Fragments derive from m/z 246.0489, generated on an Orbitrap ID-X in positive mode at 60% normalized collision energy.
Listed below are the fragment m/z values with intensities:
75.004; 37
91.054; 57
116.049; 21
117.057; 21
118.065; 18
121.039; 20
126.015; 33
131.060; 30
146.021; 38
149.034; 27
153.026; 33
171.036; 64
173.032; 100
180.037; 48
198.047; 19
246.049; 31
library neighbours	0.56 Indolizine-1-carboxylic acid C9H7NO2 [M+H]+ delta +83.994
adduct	[M+H]+
candidate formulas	C9H6F3N3O2 (+1.7 ppm), C5H16N3O2PS2 (-2.2 ppm), C6H16ClN3OS2 (-2.9 ppm), C6H8ClN7O2 (-4.8 ppm); 12 CHNOPSFCl formulas within 5 ppm
formula	C9H6F3N3O2
smiles	Cc1cc(C(F)(F)F)n2nc(C(=O)O)cc2n1
